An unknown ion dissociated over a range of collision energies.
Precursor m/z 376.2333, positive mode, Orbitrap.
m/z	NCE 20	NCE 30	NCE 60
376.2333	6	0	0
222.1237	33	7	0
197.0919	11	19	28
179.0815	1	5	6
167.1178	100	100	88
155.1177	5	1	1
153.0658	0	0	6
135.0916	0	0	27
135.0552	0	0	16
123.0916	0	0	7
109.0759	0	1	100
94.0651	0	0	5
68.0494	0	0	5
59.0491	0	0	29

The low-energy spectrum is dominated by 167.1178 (C9H15N2O+), the high-energy spectrum by 109.0759 (C6H9N2+).
ADDUCT	[M+H]+
FRAGMENTS	222.1237 C11H16N3O2+; 167.1178 C9H15N2O+; 135.0916 C8H11N2+; 135.0552 C7H7N2O+; 109.0759 C6H9N2+; 59.0491 C3H7O+
FORMULA	C19H29N5O3
SMILES	COCCn1nc(C)c(CN(C)C(=O)c2n[nH]c3c2CC(C)OC3C)c1C
